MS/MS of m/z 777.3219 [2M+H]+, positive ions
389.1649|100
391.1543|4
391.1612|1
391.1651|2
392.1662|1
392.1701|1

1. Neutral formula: C19H24N4O3S
2. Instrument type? Bruker timsTOF Pro 2
3. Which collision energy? 20 eV
4. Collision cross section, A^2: 280.4
